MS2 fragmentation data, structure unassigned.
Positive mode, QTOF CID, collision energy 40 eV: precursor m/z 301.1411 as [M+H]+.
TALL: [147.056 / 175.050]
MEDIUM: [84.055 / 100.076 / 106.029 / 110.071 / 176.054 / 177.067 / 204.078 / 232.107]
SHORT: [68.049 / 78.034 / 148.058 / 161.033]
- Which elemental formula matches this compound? C14H16N6O2
- Structure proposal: Cc1cc(C(=O)NCCCn2cncn2)c2c(C)noc2n1
- Chemical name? 3,6-dimethyl-N-[3-(1H-1,2,4-triazol-1-yl)propyl]-[1,2]oxazolo[5,4-b]pyridine-4-carboxamide
